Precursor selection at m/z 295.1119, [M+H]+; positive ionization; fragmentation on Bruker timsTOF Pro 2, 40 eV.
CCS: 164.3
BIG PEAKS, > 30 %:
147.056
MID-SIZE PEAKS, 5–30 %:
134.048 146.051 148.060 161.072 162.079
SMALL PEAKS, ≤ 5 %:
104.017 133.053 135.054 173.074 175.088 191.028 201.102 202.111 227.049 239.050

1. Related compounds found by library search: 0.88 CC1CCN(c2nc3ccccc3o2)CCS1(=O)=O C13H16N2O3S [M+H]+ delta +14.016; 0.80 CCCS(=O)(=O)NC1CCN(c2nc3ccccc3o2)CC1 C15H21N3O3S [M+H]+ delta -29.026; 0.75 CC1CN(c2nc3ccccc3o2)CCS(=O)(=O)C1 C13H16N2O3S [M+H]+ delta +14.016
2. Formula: C14H18N2O3S
3. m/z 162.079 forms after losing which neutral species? C5H9O2S
4. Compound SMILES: CC1(C)CCN(c2nc3ccccc3o2)CCS1(=O)=O
